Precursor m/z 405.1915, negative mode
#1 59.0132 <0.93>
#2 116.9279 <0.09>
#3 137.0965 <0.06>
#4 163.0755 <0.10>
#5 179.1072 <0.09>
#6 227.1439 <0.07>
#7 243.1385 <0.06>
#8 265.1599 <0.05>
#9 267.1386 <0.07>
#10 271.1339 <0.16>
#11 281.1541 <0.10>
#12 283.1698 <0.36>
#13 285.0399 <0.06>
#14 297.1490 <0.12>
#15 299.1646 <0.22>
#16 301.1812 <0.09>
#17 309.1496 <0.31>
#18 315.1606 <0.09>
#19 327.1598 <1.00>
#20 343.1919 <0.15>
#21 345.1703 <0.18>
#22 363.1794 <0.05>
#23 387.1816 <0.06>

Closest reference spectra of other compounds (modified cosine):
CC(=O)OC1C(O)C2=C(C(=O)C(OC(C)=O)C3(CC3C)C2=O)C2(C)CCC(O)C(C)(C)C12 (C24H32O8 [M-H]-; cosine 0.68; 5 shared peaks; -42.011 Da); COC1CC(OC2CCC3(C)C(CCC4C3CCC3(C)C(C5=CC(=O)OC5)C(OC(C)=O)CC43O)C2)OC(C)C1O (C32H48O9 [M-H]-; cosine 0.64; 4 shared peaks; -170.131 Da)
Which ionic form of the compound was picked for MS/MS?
[M-H]-
Which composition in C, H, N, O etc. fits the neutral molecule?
C22H30O7
Product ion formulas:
327.1598 C20H23O4-, 309.1496 C20H21O3-, 299.1646 C19H23O3-, 283.1698 C19H23O2-, 59.0132 C2H3O2-
What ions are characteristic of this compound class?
59.0132 = acetate or sugar cross-ring ion
Tentative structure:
C=C1C(=O)C23C(O)C1CCC2C12COC3(O)C(O)C1C(C)(C)CCC2OC(C)=O
Any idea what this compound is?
Lasiokaurin
Where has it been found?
Isodon longitubus, Isodon rugosus, Isodon rubescens, among others
MS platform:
Orbitrap ID-X
CE:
30% (normalized)
